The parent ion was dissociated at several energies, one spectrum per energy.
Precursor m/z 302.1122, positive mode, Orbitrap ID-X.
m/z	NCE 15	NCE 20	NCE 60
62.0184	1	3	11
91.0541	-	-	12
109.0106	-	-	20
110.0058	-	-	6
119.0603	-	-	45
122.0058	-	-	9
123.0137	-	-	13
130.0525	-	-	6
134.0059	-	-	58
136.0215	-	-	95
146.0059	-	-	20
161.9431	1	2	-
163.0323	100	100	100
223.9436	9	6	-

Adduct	[M+H]+
Fragments	163.0323 C8H7N2S+; 146.0059 C8H4NS+; 134.0059 C7H4NS+; 91.0541 C7H7+
Formula	C16H16FN3S
Smiles	Fc1ccc(CCNCc2cn[nH]c2-c2cccs2)cc1
